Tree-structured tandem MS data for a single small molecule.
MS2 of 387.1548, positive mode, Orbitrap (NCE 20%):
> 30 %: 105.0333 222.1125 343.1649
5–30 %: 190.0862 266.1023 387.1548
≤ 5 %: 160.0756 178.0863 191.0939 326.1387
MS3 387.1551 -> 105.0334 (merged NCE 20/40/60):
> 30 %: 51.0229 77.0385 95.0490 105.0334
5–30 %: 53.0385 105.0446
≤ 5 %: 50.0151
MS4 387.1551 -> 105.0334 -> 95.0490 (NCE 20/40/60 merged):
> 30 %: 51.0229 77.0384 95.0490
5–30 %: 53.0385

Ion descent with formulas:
C20H23N2O6+ -(C13H18N2O5)-> C7H5O+
ADDUCT	[M+H]+
FORMULA	C20H22N2O6
SMILES	COc1cc(N2CC(CNC(=O)c3ccccc3)OC2=O)cc(OC)c1OC
